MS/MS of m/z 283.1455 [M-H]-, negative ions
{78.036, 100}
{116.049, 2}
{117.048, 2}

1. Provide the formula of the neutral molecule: C17H20N2O2
2. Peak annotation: 78.036 C5H4N-
3. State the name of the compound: N-({3-[(propan-2-yloxy)methyl]phenyl}methyl)pyridine-4-carboxamide
4. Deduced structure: n1ccc(C(=O)NCc2cccc(COC(C)C)c2)cc1
5. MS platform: Bruker timsTOF Pro 2
6. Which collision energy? 60 eV
7. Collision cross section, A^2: 175.1
